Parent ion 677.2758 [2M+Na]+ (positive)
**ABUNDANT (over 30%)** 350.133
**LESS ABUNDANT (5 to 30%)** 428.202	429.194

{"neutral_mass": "327.1446", "formula": "C17H20F3NO2", "instrument": "Bruker timsTOF Pro 2", "collision_energy": "stepped 20/40/60 eV", "ccs": "244.7"}
